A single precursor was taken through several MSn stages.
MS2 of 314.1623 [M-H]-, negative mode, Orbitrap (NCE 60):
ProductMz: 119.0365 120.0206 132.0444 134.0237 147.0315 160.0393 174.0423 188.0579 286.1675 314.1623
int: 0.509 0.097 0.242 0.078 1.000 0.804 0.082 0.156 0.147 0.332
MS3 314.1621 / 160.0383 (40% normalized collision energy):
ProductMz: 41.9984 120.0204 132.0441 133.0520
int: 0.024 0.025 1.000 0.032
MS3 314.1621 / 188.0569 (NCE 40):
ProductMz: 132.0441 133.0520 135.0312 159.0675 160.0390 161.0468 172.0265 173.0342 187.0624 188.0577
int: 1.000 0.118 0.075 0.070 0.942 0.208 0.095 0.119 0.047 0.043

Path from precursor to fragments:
C16H20N5O2-, minus C8H14O gives C8H6N5O-
1. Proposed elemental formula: C16H21N5O2
2. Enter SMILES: c1(=O)[nH]c2ncncc2nc1C(=O)N1CCC(C(C)(C)C)CC1
